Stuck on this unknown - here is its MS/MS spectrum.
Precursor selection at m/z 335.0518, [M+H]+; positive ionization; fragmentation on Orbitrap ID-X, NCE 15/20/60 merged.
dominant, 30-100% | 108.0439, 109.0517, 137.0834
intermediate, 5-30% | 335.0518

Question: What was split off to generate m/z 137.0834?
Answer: C7H4NO2S2
Question: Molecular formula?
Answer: C15H14N2O3S2
Question: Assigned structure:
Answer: CCOc1ccc(NS(=O)(=O)c2ccc3ncsc3c2)cc1
